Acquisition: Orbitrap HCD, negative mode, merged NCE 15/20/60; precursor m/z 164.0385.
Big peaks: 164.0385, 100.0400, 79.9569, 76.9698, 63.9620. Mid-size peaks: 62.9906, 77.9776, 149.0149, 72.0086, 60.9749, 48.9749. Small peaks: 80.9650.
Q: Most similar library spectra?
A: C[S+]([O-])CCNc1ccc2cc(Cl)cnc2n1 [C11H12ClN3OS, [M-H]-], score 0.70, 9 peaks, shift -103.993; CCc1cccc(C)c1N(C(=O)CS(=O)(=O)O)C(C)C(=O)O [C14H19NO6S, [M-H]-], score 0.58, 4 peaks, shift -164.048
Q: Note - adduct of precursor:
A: [M-H]-
Q: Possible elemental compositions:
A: C5H11NO3S (-1.1 ppm), C6H4FN5 (+4.3 ppm)
Q: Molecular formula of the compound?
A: C5H11NO3S
Q: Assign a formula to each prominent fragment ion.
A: 149.0149 C4H7NO3S-, 100.0400 C4H6NO2-, 79.9569 O3S-, 72.0086 C2H2NO2-, 62.9906 CH3OS-, 60.9749 CHOS-, 48.9749 HOS-
Q: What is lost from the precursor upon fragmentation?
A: CH3 (a methyl radical) to 149.0149
Q: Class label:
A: Amino acids, peptides, and analogues
Q: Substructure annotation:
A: carboxylic acid; primary amine
Q: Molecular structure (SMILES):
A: C[S+]([O-])CCC(N)C(=O)O
Q: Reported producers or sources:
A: Bombyx mori
